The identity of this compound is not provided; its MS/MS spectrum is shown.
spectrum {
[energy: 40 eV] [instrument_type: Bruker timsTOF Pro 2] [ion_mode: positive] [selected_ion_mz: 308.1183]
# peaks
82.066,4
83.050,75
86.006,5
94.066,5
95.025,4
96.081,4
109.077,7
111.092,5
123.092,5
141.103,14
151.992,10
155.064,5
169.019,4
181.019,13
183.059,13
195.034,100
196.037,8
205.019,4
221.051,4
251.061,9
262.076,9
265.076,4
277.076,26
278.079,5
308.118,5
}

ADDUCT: [M+H]+
FORMULA: C13H17N5O2S
SMILES: CN1CCN(c2nnc(-c3ccon3)s2)CC12CCOC2
